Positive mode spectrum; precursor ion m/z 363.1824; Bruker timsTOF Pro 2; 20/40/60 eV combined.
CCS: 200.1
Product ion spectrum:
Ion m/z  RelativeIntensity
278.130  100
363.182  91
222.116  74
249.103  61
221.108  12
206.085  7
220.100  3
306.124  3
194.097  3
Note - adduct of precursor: [M+H]+. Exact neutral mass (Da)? 362.1743. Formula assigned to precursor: C21H23N4O2+. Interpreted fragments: 278.130 C17H16N3O+, 249.103 C16H13N2O+, 222.116 C15H14N2+. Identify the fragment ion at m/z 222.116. C15H14N2+. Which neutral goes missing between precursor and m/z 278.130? C4H7NO. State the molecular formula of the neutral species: C21H22N4O2. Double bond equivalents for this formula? 13. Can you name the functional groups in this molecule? amide, lactam, benzene ring, imidazole. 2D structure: Cc1ccc(C)c(-n2cnc3cc(C(=O)N4CC(=O)N(CC)C4)ccc32)c1.
